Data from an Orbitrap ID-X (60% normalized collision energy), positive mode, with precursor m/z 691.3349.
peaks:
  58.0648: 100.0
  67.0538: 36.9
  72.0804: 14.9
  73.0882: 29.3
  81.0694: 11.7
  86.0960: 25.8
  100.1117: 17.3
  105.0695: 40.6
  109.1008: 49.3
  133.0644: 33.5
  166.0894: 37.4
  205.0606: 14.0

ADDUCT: [M+H]+
NEUTRAL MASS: 690.3299
PRECURSOR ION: C34H51N4O9S+
FRAGMENTS: 166.0894 C6H16NO2S+, 100.1117 C6H14N+, 86.0960 C5H12N+, 81.0694 C6H9+, 73.0882 C4H11N+, 72.0804 C4H10N+, 67.0538 C5H7+, 58.0648 C3H8N+
FORMULA: C34H50N4O9S
RDBE: 12
CLASS: Phenylpropanoids and polyketides > Macrolide lactams
GROUPS: lactone; lactam; sulfone; ketone; alcohol; tertiary amine; pyrrolidine
SMILES: CCN(CC)CCS(=O)(=O)C1CCN2C(=O)c3coc(n3)CC(=O)CC(O)C=C(C)C=CCNC(=O)C=CC(C)C(C(C)C)OC(=O)C12
NAME: Dalfopristin
